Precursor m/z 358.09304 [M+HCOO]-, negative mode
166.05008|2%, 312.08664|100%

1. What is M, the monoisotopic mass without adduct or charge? 313.0950
2. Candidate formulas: C17H15NO5 (-0.6 ppm), C8H17F2N7S2 (-2.1 ppm), C11H21Cl2N3O3 (-3.7 ppm); 26 CHNOPSFCl formulas within 5 ppm
3. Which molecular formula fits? C17H15NO5
4. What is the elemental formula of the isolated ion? C18H16NO7-
5. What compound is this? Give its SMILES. O=C(NCCC(O)c1ccco1)c1cc(=O)c2ccccc2o1
6. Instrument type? Orbitrap ID-X
7. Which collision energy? NCE 15
